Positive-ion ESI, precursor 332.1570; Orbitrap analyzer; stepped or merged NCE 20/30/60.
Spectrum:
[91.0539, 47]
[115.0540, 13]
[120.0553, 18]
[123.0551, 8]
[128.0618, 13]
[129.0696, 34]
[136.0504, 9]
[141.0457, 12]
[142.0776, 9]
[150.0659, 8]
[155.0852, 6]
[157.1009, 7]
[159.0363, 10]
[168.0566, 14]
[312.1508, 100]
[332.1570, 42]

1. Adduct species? [M+H]+
2. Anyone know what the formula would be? C18H19F2N3O
3. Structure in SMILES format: Cn1cc(C(=O)N2CC3(CC(c4ccccc4)C3)C2)c(C(F)F)n1
